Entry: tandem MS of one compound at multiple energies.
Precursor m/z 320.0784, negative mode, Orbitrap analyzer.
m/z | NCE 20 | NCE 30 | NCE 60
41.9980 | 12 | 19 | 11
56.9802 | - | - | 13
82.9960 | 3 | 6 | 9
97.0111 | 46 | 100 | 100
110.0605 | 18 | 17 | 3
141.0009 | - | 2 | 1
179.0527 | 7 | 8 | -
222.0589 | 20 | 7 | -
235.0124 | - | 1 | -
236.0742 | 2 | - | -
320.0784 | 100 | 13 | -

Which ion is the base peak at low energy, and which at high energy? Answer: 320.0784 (C16H18NO2S2-) and 97.0111 (C5H5S-), respectively.
Precursor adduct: [M-H]-. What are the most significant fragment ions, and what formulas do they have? 222.0589 C11H12NO2S-; 110.0605 C6H8NO-; 97.0111 C5H5S-; 41.9980 CNO-. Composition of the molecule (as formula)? C16H19NO2S2. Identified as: 4-methyl-N-[(oxan-4-yl)(thiophen-2-yl)methyl]thiophene-2-carboxamide. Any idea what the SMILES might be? Cc1csc(C(=O)NC(c2cccs2)C2CCOCC2)c1.
